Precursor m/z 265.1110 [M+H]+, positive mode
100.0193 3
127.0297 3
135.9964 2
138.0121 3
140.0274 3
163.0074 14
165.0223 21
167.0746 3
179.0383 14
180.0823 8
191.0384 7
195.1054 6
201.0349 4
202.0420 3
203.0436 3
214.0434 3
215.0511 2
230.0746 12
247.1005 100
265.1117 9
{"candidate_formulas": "C10H18FN2O3P (-0.7 ppm), C14H17ClN2O (+3.0 ppm), C9H17ClF4N2 (+7.9 ppm); 22 CHNOPSFCl formulas within 10 ppm", "formula": "C14H17ClN2O", "precursor_ion": "C14H18ClN2O+", "fragments": "247.1005 C14H16ClN2+, 230.0746 C14H13ClN+, 179.0383 C9H8ClN2+, 165.0223 C8H6ClN2+, 163.0074 C8H4ClN2+", "neutral_losses": "H2O (water) to 247.1005", "smiles": "CC(O)C1CCN(c2c(Cl)cccc2C#N)CC1", "instrument": "Bruker timsTOF Pro 2", "collision_energy": "stepped 20/40/60 eV"}
